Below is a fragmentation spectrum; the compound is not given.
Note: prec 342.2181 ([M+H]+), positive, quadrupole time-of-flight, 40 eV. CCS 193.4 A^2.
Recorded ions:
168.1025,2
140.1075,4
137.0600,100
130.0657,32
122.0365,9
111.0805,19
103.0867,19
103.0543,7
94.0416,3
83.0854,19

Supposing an [M+H]+ ion, M works out to 342.2181 - 1.0073 = 341.2108 Da.
29 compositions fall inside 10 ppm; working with C20H27N3O2 (+1.5 ppm; RDBE 9).
Here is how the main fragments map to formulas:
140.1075 C8H14NO+, loss of C12H14N2O
137.0600 C8H9O2+, loss of C12H19N3
130.0657 C9H8N+, loss of C11H20N2O2
111.0805 C7H11O+, loss of C13H17N3O
103.0867 C4H11N2O+, loss of C16H17NO
103.0543 C8H7+, loss of C12H21N3O2
83.0854 C6H11+, loss of C14H17N3O2
This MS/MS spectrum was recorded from CCN(C(=O)CNC(=O)CC1CCCC1)C(C)c1ccc(C#N)cc1, which has the formula C20H27N3O2.
